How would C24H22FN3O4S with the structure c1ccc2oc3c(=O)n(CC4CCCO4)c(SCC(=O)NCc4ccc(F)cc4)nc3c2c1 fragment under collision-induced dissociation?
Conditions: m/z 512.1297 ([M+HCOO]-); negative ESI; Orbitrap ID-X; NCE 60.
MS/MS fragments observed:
285.0873;100
132.0448;59 "C8H6NO-"
158.0240;32
174.0012;28
72.9748;28 "C2HOS-"
301.0645;23 "C15H13N2O3S-"
44.9977;22
308.0835;19
